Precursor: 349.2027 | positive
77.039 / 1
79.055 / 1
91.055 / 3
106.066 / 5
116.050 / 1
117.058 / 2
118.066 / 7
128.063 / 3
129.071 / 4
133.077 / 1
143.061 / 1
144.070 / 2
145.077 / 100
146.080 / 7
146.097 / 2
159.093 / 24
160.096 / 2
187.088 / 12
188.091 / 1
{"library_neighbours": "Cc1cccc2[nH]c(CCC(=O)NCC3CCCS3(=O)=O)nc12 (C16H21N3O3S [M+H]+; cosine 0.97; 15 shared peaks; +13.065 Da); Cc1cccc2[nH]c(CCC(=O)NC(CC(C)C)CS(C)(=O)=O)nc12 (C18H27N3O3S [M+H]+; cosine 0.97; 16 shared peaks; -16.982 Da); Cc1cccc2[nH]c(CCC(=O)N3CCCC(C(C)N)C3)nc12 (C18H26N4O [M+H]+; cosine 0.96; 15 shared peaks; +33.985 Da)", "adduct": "[M+H]+", "formula": "C21H24N4O", "fragments": "187.088 C11H11N2O+; 159.093 C10H11N2+; 145.077 C9H9N2+; 129.071 C10H9+; 118.066 C8H8N+; 91.055 C7H7+", "smiles": "Cc1cccc2[nH]c(CCC(=O)N3CC(N)C(c4ccccc4)C3)nc12", "instrument": "Bruker timsTOF Pro 2", "collision_energy": "60 eV", "ccs": "193.3"}
